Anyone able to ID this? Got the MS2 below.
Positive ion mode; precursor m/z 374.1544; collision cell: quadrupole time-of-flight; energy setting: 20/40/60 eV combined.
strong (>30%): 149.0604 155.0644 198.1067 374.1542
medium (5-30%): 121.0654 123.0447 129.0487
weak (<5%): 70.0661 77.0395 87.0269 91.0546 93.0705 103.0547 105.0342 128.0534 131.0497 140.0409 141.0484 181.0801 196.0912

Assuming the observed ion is [M+H]+, M is 374.1544 - 1.0073 = 373.1471 Da.
My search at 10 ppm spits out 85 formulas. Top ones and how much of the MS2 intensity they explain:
C16H24FN3O4S -0.1 ppm, 97%
C15H22F2N5O2P -2.1 ppm, 80%
C19H23N3O3S +3.0 ppm, 97%
C18H25ClFNO4 +4.0 ppm, 93%
Equal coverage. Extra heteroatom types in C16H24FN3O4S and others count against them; C19H23N3O3S stands (+3.0 ppm, RDBE 10).
So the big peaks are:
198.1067 C9H16N3S+, loss of C10H8O3
155.0644 C7H11N2S+, loss of C12H13NO3
149.0604 C9H9O2+, loss of C10H15N3OS
129.0487 C5H9N2S+, loss of C14H15NO3
123.0447 C7H7O2+, loss of C12H17N3OS
121.0654 C8H9O+, loss of C11H15N3O2S
77.0395 C6H5+, loss of C13H19N3O3S; phenyl
Fragmentation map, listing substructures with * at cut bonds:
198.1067 *N1CCN(c2ncc(CC)s2)CC1
149.0604 *Cc1ccc2c(c1)OCCO2
129.0487 *N(*)c1ncc(CC)s1
We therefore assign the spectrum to C1CN(C(=O)Cc2ccc3c(c2)OCCO3)CCN1c1ncc(CC)s1, a compound of formula C19H23N3O3S.
